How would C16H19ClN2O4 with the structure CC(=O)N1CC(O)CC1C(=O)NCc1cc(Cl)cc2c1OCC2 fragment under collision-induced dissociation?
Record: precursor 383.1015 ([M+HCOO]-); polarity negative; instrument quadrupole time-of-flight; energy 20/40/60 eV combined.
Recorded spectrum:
337.096 (100), 295.086 (45), 129.067 (16), 277.074 (4), 153.012 (3), 171.077 (3)
CCS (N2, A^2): 189.5
